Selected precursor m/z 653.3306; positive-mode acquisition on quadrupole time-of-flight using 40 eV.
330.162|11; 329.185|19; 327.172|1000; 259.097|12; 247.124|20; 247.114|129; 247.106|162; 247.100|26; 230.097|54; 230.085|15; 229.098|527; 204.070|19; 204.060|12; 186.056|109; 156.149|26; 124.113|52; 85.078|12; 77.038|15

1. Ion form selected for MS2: [2M+H]+
2. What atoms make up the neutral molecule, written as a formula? C19H22N2O3
3. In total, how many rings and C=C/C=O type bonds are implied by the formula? 10
4. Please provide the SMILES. Cc1nc(C(=O)N2CCOC3(CCCC3)C2)c(-c2ccccc2)o1
